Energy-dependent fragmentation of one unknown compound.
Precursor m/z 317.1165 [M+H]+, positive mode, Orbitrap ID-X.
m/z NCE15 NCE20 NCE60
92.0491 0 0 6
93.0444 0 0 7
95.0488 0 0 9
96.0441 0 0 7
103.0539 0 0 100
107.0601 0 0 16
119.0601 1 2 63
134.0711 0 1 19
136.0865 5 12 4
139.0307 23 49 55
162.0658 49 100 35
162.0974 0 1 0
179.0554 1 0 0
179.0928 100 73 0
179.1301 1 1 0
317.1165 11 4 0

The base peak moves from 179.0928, C8H11N4O+, at the lowest energy to 103.0539, C8H7+, at the highest.
Question: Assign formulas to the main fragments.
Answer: 179.0928 C8H11N4O+, 162.0658 C8H8N3O+, 139.0307 C8H8Cl+, 136.0865 C7H10N3+, 134.0711 C7H8N3+, 119.0601 C7H7N2+, 107.0601 C6H7N2+, 103.0539 C8H7+
Question: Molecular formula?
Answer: C16H17ClN4O
Question: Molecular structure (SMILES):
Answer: CC(NC(=O)N1CCc2nccnc2C1)c1cccc(Cl)c1
Question: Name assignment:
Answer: N-[(1R)-1-(3-chlorophenyl)ethyl]-5H,6H,7H,8H-pyrido[3,4-b]pyrazine-6-carboxamide
